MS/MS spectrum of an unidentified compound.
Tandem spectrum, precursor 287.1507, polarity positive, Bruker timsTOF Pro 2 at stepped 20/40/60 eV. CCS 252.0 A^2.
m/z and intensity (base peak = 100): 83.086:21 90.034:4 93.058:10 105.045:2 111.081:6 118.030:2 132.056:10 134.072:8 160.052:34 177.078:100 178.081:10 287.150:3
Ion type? [M+H]+
Which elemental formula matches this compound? C15H18N4O2
What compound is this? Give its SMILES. NC(=O)Nc1ccc(-c2noc(CC3CCCC3)n2)cc1
Name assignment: {4-[5-(cyclopentylmethyl)-1,2,4-oxadiazol-3-yl]phenyl}urea
